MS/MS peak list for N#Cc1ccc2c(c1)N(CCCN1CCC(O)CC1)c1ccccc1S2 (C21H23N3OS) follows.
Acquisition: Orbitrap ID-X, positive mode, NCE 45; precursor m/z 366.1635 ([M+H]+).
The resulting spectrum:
low abundance [0-5%]	70.065 / 100.075 / 124.112 / 205.076 / 265.080
less abundant [5-30%]	44.049 / 98.096 / 237.048
abundant [30-100%]	114.091 / 142.122
